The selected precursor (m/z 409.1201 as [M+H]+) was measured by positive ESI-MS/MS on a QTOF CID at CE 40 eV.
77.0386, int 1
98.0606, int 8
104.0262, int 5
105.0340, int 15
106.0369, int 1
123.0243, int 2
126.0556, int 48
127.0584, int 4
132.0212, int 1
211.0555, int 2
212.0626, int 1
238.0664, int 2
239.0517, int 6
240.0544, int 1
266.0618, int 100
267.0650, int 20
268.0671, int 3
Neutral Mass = 408.1121
Candidate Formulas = C12H22Cl2N10S (+0.4 ppm), C15H22F5O5P (+0.8 ppm), C22H17FN2O5 (+1.7 ppm), C9H23Cl2FN10OS (-2.4 ppm), C18H27F2O2PS2 (-7.3 ppm); 211 CHNOPSFCl formulas within 10 ppm
Formula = C22H17FN2O5
Fragments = 266.0618 C16H9FNO2+; 105.0340 C7H5O+; 104.0262 C7H4O+; 98.0606 C5H8NO+
Diagnostic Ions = 105.0340 = benzoyl
Smiles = O=C(OCCN1C(=O)CCC1=O)c1ccccc1-c1ncc(-c2ccc(F)cc2)o1
